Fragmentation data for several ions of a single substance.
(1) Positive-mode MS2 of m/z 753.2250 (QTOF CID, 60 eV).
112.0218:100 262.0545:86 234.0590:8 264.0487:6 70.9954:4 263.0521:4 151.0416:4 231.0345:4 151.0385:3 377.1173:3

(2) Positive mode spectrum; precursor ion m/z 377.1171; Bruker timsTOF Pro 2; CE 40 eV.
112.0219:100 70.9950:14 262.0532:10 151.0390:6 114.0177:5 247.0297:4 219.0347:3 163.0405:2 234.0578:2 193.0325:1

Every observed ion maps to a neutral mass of 376.1089 from 753.2250 as [2M+H]+, 376.1098 from 377.1171 as [M+H]+.
FORMULA	C18H20N2O5S
FRAGMENTS	from the [M+H]+ precursor, 262.0532 C13H12NO3S+, 151.0390 C8H7O3+, 114.0177 C4H4NO3+, 112.0219 C5H6NS+
SMILES	COc1cc(C(=O)N2CCCC2C(=O)O)ccc1OCc1csc(C)n1
